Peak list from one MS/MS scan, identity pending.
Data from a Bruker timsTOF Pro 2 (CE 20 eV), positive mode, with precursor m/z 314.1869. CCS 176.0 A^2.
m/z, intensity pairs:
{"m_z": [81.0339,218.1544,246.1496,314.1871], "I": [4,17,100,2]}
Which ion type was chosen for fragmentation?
[M+H]+
neutral_monoisotopic_mass:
313.1790
Proposed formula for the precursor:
C18H24N3O2+
Assigned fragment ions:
246.1496 C15H20NO2+, 218.1544 C14H20NO+, 81.0339 C5H5O+
Formula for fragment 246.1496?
C15H20NO2+
Loss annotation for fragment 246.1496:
C3H4N2
Formula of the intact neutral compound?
C18H23N3O2
Ring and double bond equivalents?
9
Substructure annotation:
amide, pyrrolidine, furan, pyrazole
Structure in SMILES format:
CC1(C)CN(C(=O)c2ccc(Cn3cccn3)o2)C2CCCC21
